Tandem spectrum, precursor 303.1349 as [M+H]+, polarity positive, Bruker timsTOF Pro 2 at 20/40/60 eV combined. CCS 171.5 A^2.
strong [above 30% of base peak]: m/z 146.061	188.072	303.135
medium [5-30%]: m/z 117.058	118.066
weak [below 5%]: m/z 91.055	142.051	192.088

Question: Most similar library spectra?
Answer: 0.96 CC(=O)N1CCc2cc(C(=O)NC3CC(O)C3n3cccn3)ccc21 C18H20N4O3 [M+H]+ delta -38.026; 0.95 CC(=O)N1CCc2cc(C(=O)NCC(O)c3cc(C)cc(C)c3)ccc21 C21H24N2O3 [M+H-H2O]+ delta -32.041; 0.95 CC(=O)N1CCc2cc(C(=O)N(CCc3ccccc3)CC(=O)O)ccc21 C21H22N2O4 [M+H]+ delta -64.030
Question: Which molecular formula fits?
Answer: C16H18N2O4
Question: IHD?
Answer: 9
Question: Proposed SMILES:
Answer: c1cc(C(=O)N2CCC(C(=O)O)C2)cc2c1N(C(C)=O)CC2
